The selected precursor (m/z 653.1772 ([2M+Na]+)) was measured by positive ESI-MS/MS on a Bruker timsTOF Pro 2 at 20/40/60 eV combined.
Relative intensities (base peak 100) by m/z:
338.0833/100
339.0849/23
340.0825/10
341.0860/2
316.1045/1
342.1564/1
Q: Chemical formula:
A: C14H18FNO4S
Q: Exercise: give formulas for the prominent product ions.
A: 338.0833 C14H18FNNaO4S+
